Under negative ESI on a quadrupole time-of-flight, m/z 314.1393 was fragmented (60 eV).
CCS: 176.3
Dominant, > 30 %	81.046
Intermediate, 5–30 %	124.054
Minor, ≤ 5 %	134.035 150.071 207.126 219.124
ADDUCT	[M+Cl]-
FORMULA	C13H21N5O2
PRECURSOR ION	C13H21ClN5O2-
SMILES	C(=O)(NC1CCN(CC(=O)NC)CC1)c1c[nH]c(C)n1
NAME	2-methyl-N-{1-[(methylcarbamoyl)methyl]piperidin-4-yl}-1H-imidazole-4-carboxamide
